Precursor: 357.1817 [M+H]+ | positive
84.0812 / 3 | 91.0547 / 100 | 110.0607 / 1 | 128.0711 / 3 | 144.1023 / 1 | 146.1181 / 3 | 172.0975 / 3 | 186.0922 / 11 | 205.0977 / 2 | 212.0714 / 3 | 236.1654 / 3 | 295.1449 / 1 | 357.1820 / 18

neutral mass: 356.1736
formula: C20H24N2O4
fragments: 186.0922 C12H12NO+, 146.1181 C7H16NO2+, 128.0711 C6H10NO2+, 91.0547 C7H7+
diagnostic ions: 91.0547 = benzyl/tropylium; 84.0812 = tetrahydropyridinium (piperidine type)
groups: amide, alcohol, benzene ring, pyridine, piperidine
smiles: O=C(c1ccc(OCc2ccccc2)nc1)N1CCCC(OCCO)C1
instrument: Bruker timsTOF Pro 2
collision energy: stepped 20/40/60 eV
ccs: 187.4
